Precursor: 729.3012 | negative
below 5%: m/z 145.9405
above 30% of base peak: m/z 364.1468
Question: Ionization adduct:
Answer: [2M-H]-
Question: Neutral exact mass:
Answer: 365.1540
Question: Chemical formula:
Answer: C21H20FN3O2
Question: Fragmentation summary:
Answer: 364.1468 C21H19FN3O2-
Question: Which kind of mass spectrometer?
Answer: Bruker timsTOF Pro 2
Question: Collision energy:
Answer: 40 eV
Question: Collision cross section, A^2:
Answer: 270.9
